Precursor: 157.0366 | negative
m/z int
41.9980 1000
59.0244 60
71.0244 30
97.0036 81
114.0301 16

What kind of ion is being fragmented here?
[M-H]-
Assigned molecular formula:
C4H6N4O3
Diagnostic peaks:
41.9980 = cyanate
Biosynthetic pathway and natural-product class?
Alkaloids / Pseudoalkaloids
Which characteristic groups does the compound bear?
imide, urea
Canonical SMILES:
NC(=O)NC1NC(=O)NC1=O
Chemical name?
allantoin
From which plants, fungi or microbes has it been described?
Aristolochia mollissima, Aristolochia kaempferi, among others
Instrument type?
Orbitrap ID-X
Which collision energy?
60% (normalized)
